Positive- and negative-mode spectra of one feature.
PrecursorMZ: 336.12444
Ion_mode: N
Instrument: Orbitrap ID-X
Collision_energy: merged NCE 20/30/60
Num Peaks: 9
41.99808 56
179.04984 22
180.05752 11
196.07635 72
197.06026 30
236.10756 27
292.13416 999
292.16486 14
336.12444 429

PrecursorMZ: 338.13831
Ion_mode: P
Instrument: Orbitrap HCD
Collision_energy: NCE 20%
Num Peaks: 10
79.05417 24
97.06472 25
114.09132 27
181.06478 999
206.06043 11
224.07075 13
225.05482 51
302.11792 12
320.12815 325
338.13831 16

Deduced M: 337.1317 from 336.12444 as [M-H]-; 337.1310 from 338.13831 as [M+H]+.
- From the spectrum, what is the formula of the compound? C20H19NO4
- Which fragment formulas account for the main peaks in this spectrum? from the [M+H]+ precursor, 320.12815 C20H18NO3+, 225.05482 C14H9O3+, 181.06478 C13H9O+
- SMILES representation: O=C(O)c1ccccc1-c1ccccc1C(=O)NC1CC2CCC1O2
